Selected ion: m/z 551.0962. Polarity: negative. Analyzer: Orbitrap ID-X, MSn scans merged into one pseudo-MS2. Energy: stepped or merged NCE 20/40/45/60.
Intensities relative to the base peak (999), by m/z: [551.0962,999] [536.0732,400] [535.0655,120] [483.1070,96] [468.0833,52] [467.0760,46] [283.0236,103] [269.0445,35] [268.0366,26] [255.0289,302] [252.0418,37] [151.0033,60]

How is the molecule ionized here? [M-H]-. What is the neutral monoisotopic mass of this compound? 552.1056. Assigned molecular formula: C31H20O10. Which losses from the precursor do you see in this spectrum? CH3 (a methyl radical) to 536.0732. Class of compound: Phenylpropanoids and polyketides > Flavonoids > Biflavonoids and polyflavonoids. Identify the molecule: 4'-O-Methylochnaflavone. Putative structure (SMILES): COc1ccc(-c2cc(=O)c3c(O)cc(O)cc3o2)cc1Oc1ccc(-c2cc(=O)c3c(O)cc(O)cc3o2)cc1.
